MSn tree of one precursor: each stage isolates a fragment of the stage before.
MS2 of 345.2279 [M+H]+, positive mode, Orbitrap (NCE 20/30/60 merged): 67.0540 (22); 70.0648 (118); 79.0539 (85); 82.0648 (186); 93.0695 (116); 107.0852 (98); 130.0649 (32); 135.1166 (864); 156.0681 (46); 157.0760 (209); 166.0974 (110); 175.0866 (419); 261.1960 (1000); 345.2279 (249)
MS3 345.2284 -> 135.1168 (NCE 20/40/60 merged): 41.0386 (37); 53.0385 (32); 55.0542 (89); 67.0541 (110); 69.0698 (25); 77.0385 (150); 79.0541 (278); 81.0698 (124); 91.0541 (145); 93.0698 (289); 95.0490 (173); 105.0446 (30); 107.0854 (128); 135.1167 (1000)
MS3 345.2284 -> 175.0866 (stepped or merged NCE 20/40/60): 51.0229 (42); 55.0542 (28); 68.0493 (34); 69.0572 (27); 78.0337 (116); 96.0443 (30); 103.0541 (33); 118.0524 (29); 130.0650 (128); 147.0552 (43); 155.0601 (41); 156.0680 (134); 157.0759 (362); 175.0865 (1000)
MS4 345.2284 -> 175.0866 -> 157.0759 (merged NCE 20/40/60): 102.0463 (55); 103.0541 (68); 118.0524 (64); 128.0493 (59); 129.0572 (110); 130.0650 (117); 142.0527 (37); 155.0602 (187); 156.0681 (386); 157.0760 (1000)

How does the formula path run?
C19H29N4O2+ -(C9H14N4O2)-> C10H15+
formula: C19H28N4O2
smiles: Cc1nc(C2CCCN2CC(=O)NC2C3CC4CC(C3)CC2C4)no1
